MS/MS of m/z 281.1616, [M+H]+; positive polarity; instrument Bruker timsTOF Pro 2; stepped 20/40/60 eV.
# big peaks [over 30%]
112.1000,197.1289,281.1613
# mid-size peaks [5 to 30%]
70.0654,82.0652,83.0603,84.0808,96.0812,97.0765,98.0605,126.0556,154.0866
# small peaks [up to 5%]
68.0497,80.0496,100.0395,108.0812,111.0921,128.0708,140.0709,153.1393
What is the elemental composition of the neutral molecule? C13H20N4O3
Canonical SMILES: Cc1nc(CN2CCCN(C3CCOC3=O)CC2)no1
